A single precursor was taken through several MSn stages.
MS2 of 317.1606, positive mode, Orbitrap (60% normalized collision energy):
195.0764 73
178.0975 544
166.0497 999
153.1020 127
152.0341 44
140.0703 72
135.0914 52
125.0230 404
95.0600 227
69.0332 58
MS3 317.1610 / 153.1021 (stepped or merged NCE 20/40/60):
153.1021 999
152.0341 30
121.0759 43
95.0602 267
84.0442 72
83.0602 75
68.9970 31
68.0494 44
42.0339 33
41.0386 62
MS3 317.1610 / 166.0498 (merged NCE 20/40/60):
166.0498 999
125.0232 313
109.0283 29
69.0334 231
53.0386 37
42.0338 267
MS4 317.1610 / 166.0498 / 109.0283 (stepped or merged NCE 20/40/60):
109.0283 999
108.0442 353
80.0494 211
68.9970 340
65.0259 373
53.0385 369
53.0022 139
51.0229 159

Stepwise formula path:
C16H21N4O3+, minus C8H8N2O2 gives C8H13N2O+
C16H21N4O3+, minus C8H13N3 gives C8H8NO3+, minus C2H3NO gives C6H5O2+
Adduct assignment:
[M+H]+
What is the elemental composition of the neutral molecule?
C16H20N4O3
Resolved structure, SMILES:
COc1cc(=O)n(C)cc1C(=O)N1CC(Cn2cc(C)cn2)C1
